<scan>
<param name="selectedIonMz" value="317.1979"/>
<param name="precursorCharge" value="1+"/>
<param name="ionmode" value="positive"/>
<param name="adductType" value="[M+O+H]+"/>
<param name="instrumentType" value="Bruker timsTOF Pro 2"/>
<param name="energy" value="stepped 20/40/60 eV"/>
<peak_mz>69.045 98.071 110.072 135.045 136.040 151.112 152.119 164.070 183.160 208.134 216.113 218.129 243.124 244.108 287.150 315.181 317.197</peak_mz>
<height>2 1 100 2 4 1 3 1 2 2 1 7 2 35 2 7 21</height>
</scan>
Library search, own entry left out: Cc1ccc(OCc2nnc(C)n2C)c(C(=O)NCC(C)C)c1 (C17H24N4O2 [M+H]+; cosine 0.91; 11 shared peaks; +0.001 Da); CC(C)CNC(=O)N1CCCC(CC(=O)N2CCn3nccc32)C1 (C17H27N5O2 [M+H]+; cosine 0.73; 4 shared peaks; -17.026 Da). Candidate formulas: C17H24N4O (+2.3 ppm), C12H24F4N4 (+6.7 ppm), C16H28O5 (+6.8 ppm), C10H21FN10 (+7.5 ppm); 11 CHNOPSFCl formulas within 10 ppm. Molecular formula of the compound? C17H24N4O. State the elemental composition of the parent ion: C17H25N4O2+. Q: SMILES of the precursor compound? c1ccc(C(C)(C)CN2CCC(O)(Cn3ccnn3)C2)cc1.
